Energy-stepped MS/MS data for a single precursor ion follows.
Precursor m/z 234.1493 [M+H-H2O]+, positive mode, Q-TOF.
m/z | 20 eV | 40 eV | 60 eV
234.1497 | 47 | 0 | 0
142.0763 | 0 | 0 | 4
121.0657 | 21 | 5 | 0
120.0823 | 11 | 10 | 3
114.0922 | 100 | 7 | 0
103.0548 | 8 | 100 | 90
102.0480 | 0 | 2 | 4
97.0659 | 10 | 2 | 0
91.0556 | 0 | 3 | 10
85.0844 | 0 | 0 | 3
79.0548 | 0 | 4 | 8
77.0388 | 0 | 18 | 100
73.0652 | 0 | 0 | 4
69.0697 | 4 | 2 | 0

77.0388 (C6H5+) becomes the base peak at high energy, while 114.0922 (C6H12NO+) holds that role at low energy.
fragments: 121.0657 C8H9O+, 120.0823 C8H10N+, 114.0922 C6H12NO+, 103.0548 C8H7+, 91.0556 C7H7+, 77.0388 C6H5+
formula: C14H21NO3
smiles: CC(C)C(O)CC(=O)NC(CO)c1ccccc1
